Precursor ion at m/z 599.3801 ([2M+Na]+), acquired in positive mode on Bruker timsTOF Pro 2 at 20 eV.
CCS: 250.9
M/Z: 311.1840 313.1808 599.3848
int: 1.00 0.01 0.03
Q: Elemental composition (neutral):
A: C16H24N4O
